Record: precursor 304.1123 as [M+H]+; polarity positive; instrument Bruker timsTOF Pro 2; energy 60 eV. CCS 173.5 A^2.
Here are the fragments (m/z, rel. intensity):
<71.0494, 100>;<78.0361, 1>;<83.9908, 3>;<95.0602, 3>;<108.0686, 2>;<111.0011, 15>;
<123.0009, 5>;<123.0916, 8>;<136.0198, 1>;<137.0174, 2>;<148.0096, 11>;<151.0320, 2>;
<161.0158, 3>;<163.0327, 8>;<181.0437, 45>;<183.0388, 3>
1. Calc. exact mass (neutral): 303.1041
2. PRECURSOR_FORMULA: C15H18N3O2S+
3. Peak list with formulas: 181.0437 C8H9N2OS+; 148.0096 C7H4N2S+; 71.0494 C4H7O+
4. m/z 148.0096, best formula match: C7H4N2S+
5. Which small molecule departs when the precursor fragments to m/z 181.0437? C7H9NO
6. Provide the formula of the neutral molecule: C15H17N3O2S
7. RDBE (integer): 9
8. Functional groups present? amide; pyridine; thiazole
9. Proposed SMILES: CCN(C(=O)c1csc(C2CCCO2)n1)c1ccncc1
